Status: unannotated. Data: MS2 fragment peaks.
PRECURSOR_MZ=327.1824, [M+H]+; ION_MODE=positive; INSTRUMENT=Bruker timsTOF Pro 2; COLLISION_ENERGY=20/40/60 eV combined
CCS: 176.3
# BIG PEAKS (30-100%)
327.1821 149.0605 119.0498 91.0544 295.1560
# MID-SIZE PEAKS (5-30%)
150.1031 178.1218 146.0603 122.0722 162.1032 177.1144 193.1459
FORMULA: C18H22N4O2
SMILES: CCNc1cc2c(nn1)CCN(C(=O)c1ccccc1COC)C2
NAME: N-ethyl-6-[2-(methoxymethyl)benzoyl]-5H,6H,7H,8H-pyrido[4,3-c]pyridazin-3-amine
